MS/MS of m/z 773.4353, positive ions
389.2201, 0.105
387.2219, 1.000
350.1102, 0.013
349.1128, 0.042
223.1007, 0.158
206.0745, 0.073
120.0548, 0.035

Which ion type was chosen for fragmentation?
[2M+H]+
What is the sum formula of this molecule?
C21H30N4OS
Assigned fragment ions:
387.2219 C21H31N4OS+; 223.1007 C10H15N4S+; 206.0745 C10H12N3S+; 120.0548 C6H6N3+
Best-matching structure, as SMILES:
CSCCC(NC(=O)C1CCC2CCCCC2C1)c1nnc2ccccn12
Instrument:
Bruker timsTOF Pro 2
Energy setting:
stepped 20/40/60 eV
CCS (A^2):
284.5
